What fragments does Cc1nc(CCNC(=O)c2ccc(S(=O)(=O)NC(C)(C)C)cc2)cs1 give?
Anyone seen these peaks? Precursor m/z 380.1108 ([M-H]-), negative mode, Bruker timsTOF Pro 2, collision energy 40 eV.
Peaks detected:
112.0229 100 C5H6NS-
175.0880 66
212.0756 42 C10H14NO2S-
191.1193 33
300.1169 33
380.1122 25 C17H22N3O3S2-
135.0559 19
267.0800 15 C12H15N2O3S-
